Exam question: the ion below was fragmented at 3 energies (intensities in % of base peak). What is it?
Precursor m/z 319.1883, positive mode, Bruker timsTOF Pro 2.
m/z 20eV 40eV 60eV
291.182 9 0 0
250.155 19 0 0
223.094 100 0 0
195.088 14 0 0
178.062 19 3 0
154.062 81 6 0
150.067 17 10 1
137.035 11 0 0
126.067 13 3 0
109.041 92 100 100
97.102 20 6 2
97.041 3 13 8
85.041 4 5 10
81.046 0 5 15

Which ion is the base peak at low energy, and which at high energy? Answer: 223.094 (C8H11N6O2+) and 109.041 (C5H5N2O+), respectively.
What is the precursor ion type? [M+H]+. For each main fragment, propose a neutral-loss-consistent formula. 223.094 C8H11N6O2+; 150.067 C7H8N3O+; 126.067 C5H8N3O+; 109.041 C5H5N2O+; 97.102 C7H13+; 97.041 C4H5N2O+; 81.046 C4H5N2+. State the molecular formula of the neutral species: C15H22N6O2. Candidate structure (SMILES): Cc1nnc(Cn2nnc(C(=O)NC(C)C3CCCC3)c2C)o1.
